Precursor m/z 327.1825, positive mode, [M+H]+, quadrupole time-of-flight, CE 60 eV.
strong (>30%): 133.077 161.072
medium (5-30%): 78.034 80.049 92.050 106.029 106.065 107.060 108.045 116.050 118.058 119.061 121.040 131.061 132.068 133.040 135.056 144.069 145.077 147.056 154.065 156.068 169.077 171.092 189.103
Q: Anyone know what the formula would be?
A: C18H22N4O2
Q: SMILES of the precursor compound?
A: COc1ncc(C)cc1NC(=O)c1cccnc1N1CCCCC1
